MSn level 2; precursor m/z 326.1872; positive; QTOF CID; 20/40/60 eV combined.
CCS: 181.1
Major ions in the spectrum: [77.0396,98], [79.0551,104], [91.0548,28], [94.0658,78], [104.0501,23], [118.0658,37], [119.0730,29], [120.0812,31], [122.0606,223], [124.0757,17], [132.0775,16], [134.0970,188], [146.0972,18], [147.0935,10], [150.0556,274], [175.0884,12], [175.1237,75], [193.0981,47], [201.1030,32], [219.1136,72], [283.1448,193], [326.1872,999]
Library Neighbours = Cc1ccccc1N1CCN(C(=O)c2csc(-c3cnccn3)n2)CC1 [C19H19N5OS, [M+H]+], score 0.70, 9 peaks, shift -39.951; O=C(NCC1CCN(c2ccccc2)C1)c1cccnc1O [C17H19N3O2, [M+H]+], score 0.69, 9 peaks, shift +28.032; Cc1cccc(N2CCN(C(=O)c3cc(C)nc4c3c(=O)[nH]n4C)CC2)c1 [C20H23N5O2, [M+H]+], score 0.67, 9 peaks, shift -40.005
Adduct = [M+H]+
Formula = C19H23N3O2
Smiles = CCc1cc(C(=O)N2CCN(c3cccc(C)c3)CC2)cc(=O)[nH]1
